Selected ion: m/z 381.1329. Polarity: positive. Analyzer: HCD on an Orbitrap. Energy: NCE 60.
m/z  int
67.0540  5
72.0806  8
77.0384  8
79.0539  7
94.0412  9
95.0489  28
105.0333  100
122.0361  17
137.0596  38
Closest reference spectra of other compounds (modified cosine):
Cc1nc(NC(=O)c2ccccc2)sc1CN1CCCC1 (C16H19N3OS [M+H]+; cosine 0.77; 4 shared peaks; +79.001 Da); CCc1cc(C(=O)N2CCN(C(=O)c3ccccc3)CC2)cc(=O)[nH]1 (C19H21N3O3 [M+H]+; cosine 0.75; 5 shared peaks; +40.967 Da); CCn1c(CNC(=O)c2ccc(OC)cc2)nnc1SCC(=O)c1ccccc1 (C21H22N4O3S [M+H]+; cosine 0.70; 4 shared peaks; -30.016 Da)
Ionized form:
[M+H-H2O]+
Formula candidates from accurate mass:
C12H20F2N6O7 (+0.1 ppm), C22H22O7 (-0.9 ppm), C17H19N8O2P (-1.7 ppm), C23H26O2S2 (-3.1 ppm), C13H21F3N6O3S (+3.5 ppm); 80 CHNOPSFCl formulas within 5 ppm
Molecular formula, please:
C22H22O7
What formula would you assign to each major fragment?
137.0596 C8H9O2+, 105.0333 C7H5O+, 95.0489 C6H7O+
Likely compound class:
Benzoic acids and derivatives
Resolved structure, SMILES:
COC1C=C(COC(=O)c2ccccc2)C(O)C(OC(=O)c2ccccc2)C1O
